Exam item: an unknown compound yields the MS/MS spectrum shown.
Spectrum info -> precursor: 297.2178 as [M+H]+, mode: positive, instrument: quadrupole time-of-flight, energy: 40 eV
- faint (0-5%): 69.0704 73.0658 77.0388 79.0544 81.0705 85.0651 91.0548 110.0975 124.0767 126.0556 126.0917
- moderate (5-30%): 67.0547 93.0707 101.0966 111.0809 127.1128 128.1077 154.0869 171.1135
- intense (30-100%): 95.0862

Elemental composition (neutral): C16H28N2O3
functional_groups: methoxy; urea; pyrrolidine
Predicted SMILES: COC1(C)CC(NC(=O)N2CCC3(CCOC3)C2)C1(C)C
